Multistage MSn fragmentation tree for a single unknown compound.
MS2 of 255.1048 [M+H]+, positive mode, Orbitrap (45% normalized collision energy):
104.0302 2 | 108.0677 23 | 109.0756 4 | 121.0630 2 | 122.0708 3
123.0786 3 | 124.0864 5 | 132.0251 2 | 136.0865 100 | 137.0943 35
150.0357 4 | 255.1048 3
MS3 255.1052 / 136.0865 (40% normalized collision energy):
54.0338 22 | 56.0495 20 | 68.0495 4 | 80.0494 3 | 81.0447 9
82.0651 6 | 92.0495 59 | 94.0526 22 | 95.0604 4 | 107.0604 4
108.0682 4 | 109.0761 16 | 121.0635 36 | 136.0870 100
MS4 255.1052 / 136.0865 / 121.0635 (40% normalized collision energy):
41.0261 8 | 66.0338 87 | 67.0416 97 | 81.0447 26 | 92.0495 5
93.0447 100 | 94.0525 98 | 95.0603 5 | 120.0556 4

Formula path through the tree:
C11H13F2N4O+, minus C4H3F2NO gives C7H10N3+, minus CH3 gives C6H7N3+
{"formula": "C11H12F2N4O", "smiles": "CCc1cc(NCc2cc(C(F)F)on2)ncn1"}
